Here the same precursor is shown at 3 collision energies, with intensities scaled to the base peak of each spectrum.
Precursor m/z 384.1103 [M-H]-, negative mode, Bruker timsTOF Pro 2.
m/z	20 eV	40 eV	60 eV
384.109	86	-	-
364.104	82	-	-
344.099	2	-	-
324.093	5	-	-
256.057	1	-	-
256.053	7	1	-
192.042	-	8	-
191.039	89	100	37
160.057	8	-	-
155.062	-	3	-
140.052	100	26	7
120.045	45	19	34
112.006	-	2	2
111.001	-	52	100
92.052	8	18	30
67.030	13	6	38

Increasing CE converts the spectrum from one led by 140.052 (C7H7FNO-) to one led by 111.001 (C6H4Cl-).
FRAGMENTS	364.104 C18H17ClF2N3O-; 140.052 C7H7FNO-; 111.001 C6H4Cl-; 67.030 C3H3N2-
FORMULA	C18H19ClF3N3O
SMILES	O=C(NCC(c1ccc(Cl)cc1)n1ccnc1)C1CCCC1C(F)(F)F
